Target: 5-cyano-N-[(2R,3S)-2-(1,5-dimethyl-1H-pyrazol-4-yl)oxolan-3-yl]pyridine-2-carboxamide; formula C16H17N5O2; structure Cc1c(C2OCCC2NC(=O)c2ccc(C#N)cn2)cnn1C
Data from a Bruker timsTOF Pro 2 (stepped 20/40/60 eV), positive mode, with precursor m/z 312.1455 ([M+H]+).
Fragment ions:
- S [over 30%]: 103.0300 [C6H3N2+] 109.0770 [C6H9N2+] 198.0669 [C11H8N3O+] 216.0775 [C11H10N3O2+]
- M [5 to 30%]: 76.0184 [C5H2N+] 97.0768 [C5H9N2+] 117.0455 [C7H5N2+] 130.0408 [C7H4N3+] 131.0249 [C7H3N2O+] 135.0930 [C8H11N2+] 137.0718 [C7H9N2O+] 147.0923 [C9H11N2+] 163.1107 165.1032 [C9H13N2O+] 170.0719 [C10H8N3+] 294.1347 [C16H16N5O+] 312.1454 [C16H18N5O2+]
Ion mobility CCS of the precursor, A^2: 180.3
